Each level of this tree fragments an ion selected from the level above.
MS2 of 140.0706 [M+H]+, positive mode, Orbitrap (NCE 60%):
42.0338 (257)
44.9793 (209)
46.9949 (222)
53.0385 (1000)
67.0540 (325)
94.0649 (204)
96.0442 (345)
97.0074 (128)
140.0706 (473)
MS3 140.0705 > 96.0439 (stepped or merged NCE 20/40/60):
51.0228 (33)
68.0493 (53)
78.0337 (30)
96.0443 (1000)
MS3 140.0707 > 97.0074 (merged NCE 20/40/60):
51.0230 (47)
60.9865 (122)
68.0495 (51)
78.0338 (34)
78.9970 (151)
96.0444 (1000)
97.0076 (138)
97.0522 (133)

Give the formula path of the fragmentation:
C7H10NO2+ -(C2H4O)-> C5H6NO+
{"formula": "C7H9NO2", "smiles": "Cc1c(O)c(=O)ccn1C", "name": "deferiprone"}
